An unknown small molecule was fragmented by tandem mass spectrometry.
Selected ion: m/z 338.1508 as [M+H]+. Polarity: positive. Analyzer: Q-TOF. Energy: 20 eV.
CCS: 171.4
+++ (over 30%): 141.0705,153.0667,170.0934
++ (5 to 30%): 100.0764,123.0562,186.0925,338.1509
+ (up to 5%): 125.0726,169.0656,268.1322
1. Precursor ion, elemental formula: C19H20N3O3+
2. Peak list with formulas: 186.0925 C12H12NO+, 170.0934 C7H12N3O2+, 153.0667 C7H9N2O2+, 141.0705 C11H9+, 123.0562 C6H7N2O+, 100.0764 C5H10NO+
3. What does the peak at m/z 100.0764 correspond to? C5H10NO+
4. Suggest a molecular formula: C19H19N3O3
5. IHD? 12
6. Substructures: amide; benzene ring
7. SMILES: c1cccc2c(CC(=O)NC3(c4ncon4)CCOCC3)cccc12
